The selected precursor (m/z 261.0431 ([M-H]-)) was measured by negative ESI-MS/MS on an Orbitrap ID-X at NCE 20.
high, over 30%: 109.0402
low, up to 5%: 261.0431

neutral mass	262.0509
formula	C13H11ClN2O2
rdbe	9
smiles	O=C(Cc1cccc(Cl)c1)Nc1c[nH]ccc1=O
